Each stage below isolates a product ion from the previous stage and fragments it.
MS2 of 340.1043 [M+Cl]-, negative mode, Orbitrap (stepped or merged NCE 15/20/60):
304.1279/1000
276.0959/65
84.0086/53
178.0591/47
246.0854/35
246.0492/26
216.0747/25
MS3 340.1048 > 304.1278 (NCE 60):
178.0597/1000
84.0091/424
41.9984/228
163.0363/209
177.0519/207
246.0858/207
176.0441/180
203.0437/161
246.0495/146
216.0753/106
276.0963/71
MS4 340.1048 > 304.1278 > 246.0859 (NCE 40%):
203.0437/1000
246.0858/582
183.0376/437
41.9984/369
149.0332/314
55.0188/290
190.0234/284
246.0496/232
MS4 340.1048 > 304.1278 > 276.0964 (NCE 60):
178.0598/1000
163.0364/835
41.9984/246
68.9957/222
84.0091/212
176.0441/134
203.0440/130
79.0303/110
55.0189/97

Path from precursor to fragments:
C13H18ClF3N3O2- -(ClH)-> C13H17F3N3O2- -(C3H6O)-> C10H11F3N3O-
C13H18ClF3N3O2- -(ClH)-> C13H17F3N3O2- -(C2H4)-> C11H13F3N3O2-
{"formula": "C13H18F3N3O2", "smiles": "n1(C)nc(C(F)(F)F)c(C)c1NC(=O)C1(COC)CCC1"}
